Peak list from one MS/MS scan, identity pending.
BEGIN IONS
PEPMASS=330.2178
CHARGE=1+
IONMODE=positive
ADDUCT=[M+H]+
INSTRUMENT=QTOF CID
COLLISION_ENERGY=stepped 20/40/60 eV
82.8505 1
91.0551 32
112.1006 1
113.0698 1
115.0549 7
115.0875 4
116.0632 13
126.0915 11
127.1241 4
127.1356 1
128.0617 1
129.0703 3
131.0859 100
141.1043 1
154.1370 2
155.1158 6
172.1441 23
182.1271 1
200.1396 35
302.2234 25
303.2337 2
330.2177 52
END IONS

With [M+H]+ as the ion type, we get M = 330.2178 - 1.0073 = 329.2105.
Exam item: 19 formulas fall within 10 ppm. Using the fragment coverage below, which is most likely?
C19H27N3O2 +0.6 ppm, 96%
C12H27N9S -1.5 ppm, 83%
C9H28FN9OS -5.0 ppm, 73%
C12H24FN9O +5.3 ppm, 95%
C15H23N9 +8.8 ppm, 87%
Candidate C19H27N3O2 preferred (+0.6 ppm, RDBE 8); candidates such as C12H24FN9O achieve the same coverage only with more heteroatom kinds.
Main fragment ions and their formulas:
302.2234 C18H28N3O+, loss of carbon monoxide (CO)
200.1396 C9H18N3O2+, loss of C10H10
172.1441 C8H18N3O+, loss of C11H10O
131.0859 C10H11+, loss of C9H17N3O2
127.1241 C7H15N2+, loss of C12H13NO2
126.0915 C7H12NO+, loss of C12H16N2O
116.0632 C9H8+, loss of C10H20N3O2
115.0549 C9H7+, loss of C10H21N3O2
91.0551 C7H7+, loss of C12H21N3O2; benzyl/tropylium
Product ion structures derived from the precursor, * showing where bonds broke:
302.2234 *N(C)CCN(CC(=O)NC1CCCc2ccccc21)C(*)(C)C
200.1396 *NC(=O)CN1CCN(C)C(=O)C1(C)C
131.0859 *C1CCCc2ccccc21
126.0915 *CCN(C)C(=O)C(*)(C)C
The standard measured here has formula C19H27N3O2 and structure CN1CCN(CC(=O)NC2CCCc3ccccc32)C(C)(C)C1=O.
